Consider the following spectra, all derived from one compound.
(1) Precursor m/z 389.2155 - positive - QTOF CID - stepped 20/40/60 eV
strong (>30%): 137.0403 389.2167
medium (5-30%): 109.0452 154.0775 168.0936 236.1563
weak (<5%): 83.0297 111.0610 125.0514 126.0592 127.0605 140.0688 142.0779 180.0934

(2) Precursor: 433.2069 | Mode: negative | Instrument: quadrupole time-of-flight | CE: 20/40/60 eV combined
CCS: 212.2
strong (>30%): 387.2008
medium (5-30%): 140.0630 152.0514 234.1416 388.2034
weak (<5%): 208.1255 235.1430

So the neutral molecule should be 388.2082 from 389.2155 as [M+H]+, 388.2087 from 433.2069 as [M+HCOO]-.
Question: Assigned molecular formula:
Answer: C21H26F2N4O
Question: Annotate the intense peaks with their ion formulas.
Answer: from the [M+HCOO]- precursor, 387.2008 C21H25F2N4O-; 234.1416 C13H17FN3-; 152.0514 C8H7FNO-; 140.0630 C6H7FN3-
Question: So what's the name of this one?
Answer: N-[(1R)-1-[1-(6-ethyl-5-fluoropyrimidin-4-yl)piperidin-4-yl]ethyl]-4-fluoro-3-methylbenzamide
Question: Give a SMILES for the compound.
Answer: CCc1ncnc(N2CCC(C(C)NC(=O)c3ccc(F)c(C)c3)CC2)c1F
